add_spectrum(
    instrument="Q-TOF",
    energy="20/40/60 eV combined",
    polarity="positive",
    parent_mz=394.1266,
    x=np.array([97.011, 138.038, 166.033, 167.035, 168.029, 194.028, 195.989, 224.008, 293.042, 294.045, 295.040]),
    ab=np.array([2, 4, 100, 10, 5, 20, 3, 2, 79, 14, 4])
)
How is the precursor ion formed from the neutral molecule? [M+H]+
Predicted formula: C18H23N3O3S2
Molecular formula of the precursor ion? C18H24N3O3S2+
Interpreted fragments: 293.042 C13H13N2O2S2+, 138.038 C7H8NS+
Compound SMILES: C=CCn1c(SCC(=O)N2CCOC(C)C2)nc2sc(C)c(C)c2c1=O
